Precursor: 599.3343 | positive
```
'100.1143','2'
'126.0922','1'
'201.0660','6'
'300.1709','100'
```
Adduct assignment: [2M+H]+. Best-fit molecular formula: C17H21N3O2. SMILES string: CC1CCN(C(=O)COc2ccc(-n3cccn3)cc2)CC1. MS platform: Bruker timsTOF Pro 2. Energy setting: 40 eV. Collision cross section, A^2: 236.9.
